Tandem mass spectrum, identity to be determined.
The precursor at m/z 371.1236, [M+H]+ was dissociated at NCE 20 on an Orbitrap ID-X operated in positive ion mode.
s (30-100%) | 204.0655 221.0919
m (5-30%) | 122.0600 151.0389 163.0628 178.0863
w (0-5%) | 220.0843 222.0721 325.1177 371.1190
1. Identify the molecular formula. C19H18N2O6
2. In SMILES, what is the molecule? c1(C(NC(=O)c2cc3c(OC)ccc(OC)c3[nH]2)C(=O)O)ccc(O)cc1
